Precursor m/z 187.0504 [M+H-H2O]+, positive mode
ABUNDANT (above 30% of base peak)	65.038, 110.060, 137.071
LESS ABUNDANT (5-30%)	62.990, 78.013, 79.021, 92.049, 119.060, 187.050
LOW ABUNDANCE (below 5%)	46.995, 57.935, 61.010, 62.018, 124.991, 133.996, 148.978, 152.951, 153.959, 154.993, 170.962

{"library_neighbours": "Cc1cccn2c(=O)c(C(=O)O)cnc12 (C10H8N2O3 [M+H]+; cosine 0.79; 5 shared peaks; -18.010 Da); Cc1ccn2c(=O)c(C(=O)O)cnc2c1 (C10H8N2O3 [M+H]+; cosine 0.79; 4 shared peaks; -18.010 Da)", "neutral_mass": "204.0535", "formula": "C10H8N2O3", "fragments": "119.060 C7H7N2+", "smiles": "Cc1ccc2ncc(C(=O)O)c(=O)n2c1", "name": "7-methyl-4-oxo-4H-pyrido[1,2-a]pyrimidine-3-carboxylic acid", "instrument": "Orbitrap ID-X", "collision_energy": "NCE 20/30/60 merged"}
